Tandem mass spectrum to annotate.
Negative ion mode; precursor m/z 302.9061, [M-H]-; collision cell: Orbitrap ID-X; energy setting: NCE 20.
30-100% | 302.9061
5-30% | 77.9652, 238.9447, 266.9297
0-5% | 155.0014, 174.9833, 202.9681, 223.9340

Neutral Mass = 303.9146
Fragments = 266.9297 C6H4ClN2O4S2-; 223.9340 C6H4Cl2NO2S-; 77.9652 NO2S-
Formula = C6H6Cl2N2O4S2
Smiles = NS(=O)(=O)c1cc(Cl)c(Cl)c(S(N)(=O)=O)c1
Name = dichlorphenamide
